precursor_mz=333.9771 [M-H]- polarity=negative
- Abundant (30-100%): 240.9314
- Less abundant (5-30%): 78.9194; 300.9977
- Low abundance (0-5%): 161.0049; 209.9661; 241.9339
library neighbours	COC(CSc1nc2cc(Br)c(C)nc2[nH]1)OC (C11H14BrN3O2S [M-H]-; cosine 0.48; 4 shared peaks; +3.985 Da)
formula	C12H10BrN5S
fragments	240.9314 C7H4BrN3S-; 161.0049 C7H3N3S-; 78.9194 Br-
smiles	Cc1nc2[nH]c(SCc3ncccn3)nc2cc1Br
name	2-[({6-bromo-5-methyl-3H-imidazo[4,5-b]pyridin-2-yl}sulfanyl)methyl]pyrimidine
instrument	Bruker timsTOF Pro 2
collision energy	40 eV
ccs	170.0
